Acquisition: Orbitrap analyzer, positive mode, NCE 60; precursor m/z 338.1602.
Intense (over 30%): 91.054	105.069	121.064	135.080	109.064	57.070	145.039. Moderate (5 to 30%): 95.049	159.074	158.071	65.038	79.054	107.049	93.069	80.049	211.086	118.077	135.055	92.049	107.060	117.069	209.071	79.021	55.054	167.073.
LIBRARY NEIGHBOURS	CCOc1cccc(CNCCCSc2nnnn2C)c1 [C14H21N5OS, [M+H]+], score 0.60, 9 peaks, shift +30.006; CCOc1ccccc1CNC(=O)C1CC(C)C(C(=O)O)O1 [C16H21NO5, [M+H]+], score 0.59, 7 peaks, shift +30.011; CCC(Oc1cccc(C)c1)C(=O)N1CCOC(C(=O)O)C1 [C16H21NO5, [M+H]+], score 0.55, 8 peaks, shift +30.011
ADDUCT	[M+H]+
CANDIDATE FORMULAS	C10H23N7O4S (-0.9 ppm), C18H19N5O2 (-2.8 ppm), C11H24FN7S2 (+3.1 ppm), C9H21FN9O2P (-3.2 ppm), C10H21ClFN9O (-3.7 ppm); 19 CHNOPSFCl formulas within 5 ppm
FORMULA	C18H19N5O2
FRAGMENTS	135.080 C9H11O+, 105.069 C8H9+, 57.070 C4H9+
SMILES	CC(C)(C)c1ccc(Oc2nnnn2-c2ccc(C(N)=O)cc2)cc1
